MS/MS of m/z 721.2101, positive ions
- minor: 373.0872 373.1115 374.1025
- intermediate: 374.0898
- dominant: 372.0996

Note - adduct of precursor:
[2M+Na]+
Candidate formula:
C16H19N3O4S
Index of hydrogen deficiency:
9
MS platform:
Bruker timsTOF Pro 2
Collision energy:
20 eV
CCS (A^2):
260.1
